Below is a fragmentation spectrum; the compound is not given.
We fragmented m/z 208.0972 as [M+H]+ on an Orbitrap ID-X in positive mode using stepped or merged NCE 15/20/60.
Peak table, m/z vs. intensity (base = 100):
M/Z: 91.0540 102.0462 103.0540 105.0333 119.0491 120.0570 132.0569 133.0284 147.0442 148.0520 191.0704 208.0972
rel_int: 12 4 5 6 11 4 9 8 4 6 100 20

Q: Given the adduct [M+H]+, what is the neutral mass? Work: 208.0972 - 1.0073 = 207.0899 Da.
My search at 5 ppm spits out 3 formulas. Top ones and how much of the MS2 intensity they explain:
C11H13NO3 +1.8 ppm, 100%
C9H15F2NS +2.9 ppm, 59%
C8H14FNO4 -3.7 ppm, 0%
Evidence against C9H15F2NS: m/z 119.0491 is matched only by C8H7O+ from C11H13NO3.
Since C11H13NO3 explains more fragment intensity than any rival, it was chosen (+1.8 ppm, RDBE 6).
Product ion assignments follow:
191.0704 C11H11O3+, loss of ammonia (H3N)
148.0520 C9H8O2+, loss of C2H6NO
147.0442 C9H7O2+, loss of C2H7NO; coumaroyl acylium
132.0569 C9H8O+, loss of C2H6NO2
120.0570 C8H8O+, loss of C3H6NO2
119.0491 C8H7O+, loss of C3H7NO2
105.0333 C7H5O+, loss of C4H9NO2
103.0540 C8H7+, loss of C3H7NO3
91.0540 C7H7+, loss of C4H7NO3; benzyl/tropylium
To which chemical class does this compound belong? Phenylpropanoids and polyketides > Cinnamic acids and derivatives > Cinnamic acid amides
Hit: 3,4-Dimethoxycinnamamide, C11H13NO3, COc1ccc(C=CC(N)=O)cc1OC
